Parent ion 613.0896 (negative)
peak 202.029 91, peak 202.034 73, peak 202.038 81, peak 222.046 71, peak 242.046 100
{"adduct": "[2M-H]-", "neutral_mass": "307.0490", "formula": "C12H12F3NO3S", "smiles": "Cc1cscc1C(=O)N1CCC(C(=O)O)(C(F)(F)F)C1", "instrument": "Bruker timsTOF Pro 2", "collision_energy": "60 eV", "ccs": "229.9"}
